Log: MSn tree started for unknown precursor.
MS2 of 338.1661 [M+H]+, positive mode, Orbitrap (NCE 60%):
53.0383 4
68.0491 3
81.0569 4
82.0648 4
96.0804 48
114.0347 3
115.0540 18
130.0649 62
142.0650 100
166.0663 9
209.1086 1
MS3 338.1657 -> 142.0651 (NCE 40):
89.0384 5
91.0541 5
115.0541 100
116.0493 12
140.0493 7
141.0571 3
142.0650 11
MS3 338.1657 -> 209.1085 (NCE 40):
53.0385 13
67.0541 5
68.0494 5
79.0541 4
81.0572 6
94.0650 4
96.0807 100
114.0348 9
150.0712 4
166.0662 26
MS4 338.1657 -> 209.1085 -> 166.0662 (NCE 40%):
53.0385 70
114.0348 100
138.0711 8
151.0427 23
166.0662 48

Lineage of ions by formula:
C20H21FN3O+ -(C10H13FN2O)-> C10H8N+
C20H21FN3O+ -(C9H7N)-> C11H14FN2O+ -(C2H5N)-> C9H9FNO+
Chemical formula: C20H20FN3O
Best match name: 4-[(3-{[(5-fluoropyridin-2-yl)oxy]methyl}pyrrolidin-1-yl)methyl]quinoline
Report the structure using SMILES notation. Fc1ccc(OCC2CCN(Cc3ccnc4ccccc34)C2)nc1
